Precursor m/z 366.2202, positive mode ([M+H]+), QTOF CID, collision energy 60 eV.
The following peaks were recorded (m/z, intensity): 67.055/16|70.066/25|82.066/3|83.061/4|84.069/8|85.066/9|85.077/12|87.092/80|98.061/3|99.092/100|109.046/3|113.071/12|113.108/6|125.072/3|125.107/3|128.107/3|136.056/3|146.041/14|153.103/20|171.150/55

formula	C19H28FN3O3
groups	methoxy; tertiary amine; urea; benzene ring; piperazine; aryl fluoride
smiles	COC(CNC(=O)N1CCN(C2CCOCC2)CC1)c1ccc(F)cc1
